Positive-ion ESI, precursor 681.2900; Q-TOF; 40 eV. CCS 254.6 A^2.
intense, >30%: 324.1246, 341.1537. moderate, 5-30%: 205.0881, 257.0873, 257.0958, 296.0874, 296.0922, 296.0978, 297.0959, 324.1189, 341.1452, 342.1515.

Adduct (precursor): [2M+H]+. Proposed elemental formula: C19H20N2O4. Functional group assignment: amide; benzene ring. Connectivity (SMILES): NC(=O)c1cccc(NC(=O)c2cccc(OCC3CCCO3)c2)c1. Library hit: 3-{3-[(oxolan-2-yl)methoxy]benzamido}benzamide.
